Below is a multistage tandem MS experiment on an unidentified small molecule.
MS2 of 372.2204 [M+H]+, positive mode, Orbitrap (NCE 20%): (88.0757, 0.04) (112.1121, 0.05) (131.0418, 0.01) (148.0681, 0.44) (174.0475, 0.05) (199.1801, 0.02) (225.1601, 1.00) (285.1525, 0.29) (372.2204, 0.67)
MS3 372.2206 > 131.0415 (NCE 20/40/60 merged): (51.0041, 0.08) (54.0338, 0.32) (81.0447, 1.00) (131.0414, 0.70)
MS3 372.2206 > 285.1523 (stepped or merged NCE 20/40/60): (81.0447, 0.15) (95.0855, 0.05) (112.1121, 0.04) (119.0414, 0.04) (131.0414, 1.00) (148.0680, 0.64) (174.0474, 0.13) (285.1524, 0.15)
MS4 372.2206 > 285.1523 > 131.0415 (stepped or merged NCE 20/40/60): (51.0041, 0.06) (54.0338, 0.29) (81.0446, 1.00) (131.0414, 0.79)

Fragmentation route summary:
C17H28F2N5O2+ -(C12H23N3O2)-> C5H5F2N2+
C17H28F2N5O2+ -(C4H9NO)-> C13H19F2N4O+ -(C8H14N2O)-> C5H5F2N2+
FORMULA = C17H27F2N5O2
SMILES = O=C(NCc1nccn1C(F)F)NCC1(N2CCOCC2)CCCCC1
